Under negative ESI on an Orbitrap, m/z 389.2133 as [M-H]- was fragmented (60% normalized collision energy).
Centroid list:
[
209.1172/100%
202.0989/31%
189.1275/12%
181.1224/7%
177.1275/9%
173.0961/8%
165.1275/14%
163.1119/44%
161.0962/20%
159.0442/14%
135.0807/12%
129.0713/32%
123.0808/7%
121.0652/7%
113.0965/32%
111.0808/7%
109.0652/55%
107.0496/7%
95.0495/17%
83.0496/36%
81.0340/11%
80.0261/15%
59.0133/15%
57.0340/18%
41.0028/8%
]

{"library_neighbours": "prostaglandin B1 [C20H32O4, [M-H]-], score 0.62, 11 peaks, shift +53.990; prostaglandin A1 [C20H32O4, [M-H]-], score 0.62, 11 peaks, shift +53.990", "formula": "C20H32F2O5", "fragments": "209.1172 C12H17O3-, 163.1119 C11H15O-, 113.0965 C7H13O-, 109.0652 C7H9O-, 83.0496 C5H7O-", "diagnostic_ions": "59.0133 = acetate or sugar cross-ring ion", "groups": "carboxylic acid; ketone; alcohol", "name": "Prostan-1-oic acid, 16,16-difluoro-11-hydroxy-9,15-dioxo-, (11alpha)-", "smiles": "CCCCC(F)(F)C(=O)CCC1C(O)CC(=O)C1CCCCCCC(=O)O"}
